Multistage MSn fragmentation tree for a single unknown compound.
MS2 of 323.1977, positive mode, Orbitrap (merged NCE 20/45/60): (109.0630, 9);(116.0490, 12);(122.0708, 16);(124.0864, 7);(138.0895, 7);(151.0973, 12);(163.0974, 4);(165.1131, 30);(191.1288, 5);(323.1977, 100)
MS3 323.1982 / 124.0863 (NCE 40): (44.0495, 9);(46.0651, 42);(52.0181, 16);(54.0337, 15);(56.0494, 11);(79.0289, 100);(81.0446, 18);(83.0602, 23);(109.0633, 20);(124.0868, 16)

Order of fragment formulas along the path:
C18H23N6+, minus C12H13N3 gives C6H10N3+
ADDUCT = [M+H]+
FORMULA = C18H22N6
SMILES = CN(C)c1ccc(N2CCN(Cc3ccc(C#N)cc3)CC2)nn1
NAME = 4-({4-[6-(dimethylamino)pyridazin-3-yl]piperazin-1-yl}methyl)benzonitrile
